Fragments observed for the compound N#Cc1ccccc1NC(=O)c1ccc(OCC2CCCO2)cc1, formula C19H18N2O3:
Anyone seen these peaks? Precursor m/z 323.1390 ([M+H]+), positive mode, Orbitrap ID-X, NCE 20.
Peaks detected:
[43.0177,5]
[57.0697,5]
[67.0539,11]
[85.0645,38]
[121.0282,9]
[145.0394,2]
[161.0962,2]
[205.0860,13]
[239.0817,40]
[323.1394,100]
